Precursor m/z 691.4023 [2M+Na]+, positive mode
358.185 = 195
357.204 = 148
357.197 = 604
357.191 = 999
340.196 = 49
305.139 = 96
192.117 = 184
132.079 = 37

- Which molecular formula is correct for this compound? C19H27FN2O2
- Annotate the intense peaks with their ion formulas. 192.117 C12H15FN+, 132.079 C7H11NNa+
- Putative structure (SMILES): Cc1cc(F)ccc1N1CCCC(NC(=O)C2(C)CCOCC2)C1
- MS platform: Bruker timsTOF Pro 2
- Energy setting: 20/40/60 eV combined
- CCS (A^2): 261.1
